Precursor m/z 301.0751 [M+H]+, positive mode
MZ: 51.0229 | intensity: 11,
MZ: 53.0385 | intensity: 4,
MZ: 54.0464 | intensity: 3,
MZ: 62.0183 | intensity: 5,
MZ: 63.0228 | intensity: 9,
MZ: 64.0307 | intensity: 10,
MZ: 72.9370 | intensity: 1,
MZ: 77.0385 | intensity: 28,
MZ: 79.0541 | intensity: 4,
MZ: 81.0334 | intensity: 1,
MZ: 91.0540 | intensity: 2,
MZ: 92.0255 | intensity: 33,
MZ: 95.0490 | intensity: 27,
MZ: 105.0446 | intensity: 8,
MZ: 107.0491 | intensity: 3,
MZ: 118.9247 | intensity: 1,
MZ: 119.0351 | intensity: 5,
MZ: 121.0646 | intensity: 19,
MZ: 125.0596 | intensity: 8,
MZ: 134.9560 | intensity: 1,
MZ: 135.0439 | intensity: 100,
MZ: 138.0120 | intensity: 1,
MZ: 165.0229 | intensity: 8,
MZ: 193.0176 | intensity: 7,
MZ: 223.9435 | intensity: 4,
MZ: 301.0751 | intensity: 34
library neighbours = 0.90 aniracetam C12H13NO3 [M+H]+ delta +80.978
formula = C14H12N4O2S
smiles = C(Sc1ncnc2nc[nH]c12)C(=O)c1ccc(OC)cc1
instrument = Orbitrap ID-X, MSn scans merged into one pseudo-MS2
collision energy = stepped or merged NCE 15/20/40/60
